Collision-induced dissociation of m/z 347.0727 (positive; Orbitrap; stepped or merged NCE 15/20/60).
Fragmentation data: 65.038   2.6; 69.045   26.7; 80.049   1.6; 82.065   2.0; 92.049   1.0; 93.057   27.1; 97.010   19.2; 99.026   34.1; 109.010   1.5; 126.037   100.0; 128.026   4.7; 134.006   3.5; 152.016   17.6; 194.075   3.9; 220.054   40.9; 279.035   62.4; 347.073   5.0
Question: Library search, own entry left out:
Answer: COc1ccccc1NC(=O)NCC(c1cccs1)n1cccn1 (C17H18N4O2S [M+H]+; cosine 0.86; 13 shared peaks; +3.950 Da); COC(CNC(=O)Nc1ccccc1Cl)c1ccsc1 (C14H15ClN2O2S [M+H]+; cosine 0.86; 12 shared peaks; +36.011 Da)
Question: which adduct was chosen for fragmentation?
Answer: [M+H]+
Question: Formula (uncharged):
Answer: C16H15ClN4OS
Question: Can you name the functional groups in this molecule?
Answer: urea, benzene ring, thiophene, pyrazole, aryl chloride
Question: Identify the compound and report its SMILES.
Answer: O=C(NCC(c1ccsc1)n1cccn1)Nc1ccccc1Cl
